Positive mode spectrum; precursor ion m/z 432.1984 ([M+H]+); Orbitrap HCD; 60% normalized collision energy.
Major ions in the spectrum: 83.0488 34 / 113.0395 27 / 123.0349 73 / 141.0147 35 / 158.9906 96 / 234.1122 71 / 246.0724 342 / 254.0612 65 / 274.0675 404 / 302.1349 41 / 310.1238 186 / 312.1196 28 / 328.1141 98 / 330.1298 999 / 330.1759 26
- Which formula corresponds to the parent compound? C24H27F2NO4
- What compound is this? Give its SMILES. O(CC1CCCO1)C(=O)C1=C(C)NC2=C(C(=O)CC(C)(C)C2)C1c1ccc(F)c(F)c1
